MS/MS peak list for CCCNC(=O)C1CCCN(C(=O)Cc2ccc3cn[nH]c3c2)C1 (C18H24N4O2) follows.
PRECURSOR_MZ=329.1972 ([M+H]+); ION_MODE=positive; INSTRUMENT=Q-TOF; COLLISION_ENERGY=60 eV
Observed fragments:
- 131.061 (1000) "C8H7N2+";
- 84.081 (375) "C5H10N+";
- 112.076 (148) "C6H10NO+";
- 77.039 (147) "C6H5+";
- 103.055 (81);
- 104.050 (72) "C7H6N+";
- 159.056 (50) "C9H7N2O+";
- 142.124 (39) "C8H16NO+";
- 153.140 (28) "C9H17N2+";
- 111.093 (25) "C6H11N2+";
- 102.047 (22)
